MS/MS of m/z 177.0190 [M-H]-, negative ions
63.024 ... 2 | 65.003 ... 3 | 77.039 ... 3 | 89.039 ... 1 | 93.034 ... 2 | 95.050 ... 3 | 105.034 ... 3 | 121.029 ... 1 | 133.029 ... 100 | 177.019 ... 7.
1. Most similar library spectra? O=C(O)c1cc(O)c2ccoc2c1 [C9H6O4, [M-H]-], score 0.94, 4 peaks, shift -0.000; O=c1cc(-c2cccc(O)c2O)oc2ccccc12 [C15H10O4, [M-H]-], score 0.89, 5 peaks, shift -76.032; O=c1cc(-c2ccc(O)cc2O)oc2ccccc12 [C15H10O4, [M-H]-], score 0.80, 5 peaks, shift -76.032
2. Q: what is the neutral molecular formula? C9H6O4
3. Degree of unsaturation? 7
4. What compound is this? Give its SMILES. O=C(O)c1coc2cccc(O)c12
5. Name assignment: 4-hydroxybenzofuran-3-carboxylic Acid
6. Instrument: Orbitrap ID-X, MSn scans merged into one pseudo-MS2
7. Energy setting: NCE 20/30/40/60 merged
